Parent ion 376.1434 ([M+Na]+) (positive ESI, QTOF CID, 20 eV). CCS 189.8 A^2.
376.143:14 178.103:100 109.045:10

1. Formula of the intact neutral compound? C20H20FN3O2
2. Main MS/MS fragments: 178.103 C11H13FN+; 109.045 C7H6F+
3. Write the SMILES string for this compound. c1(-c2ccc(OC)cc2)nc(CN(Cc2ccccc2F)C2CC2)no1
4. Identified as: N-[(2-fluorophenyl)methyl]-N-{[5-(4-methoxyphenyl)-1,2,4-oxadiazol-3-yl]methyl}cyclopropanamine
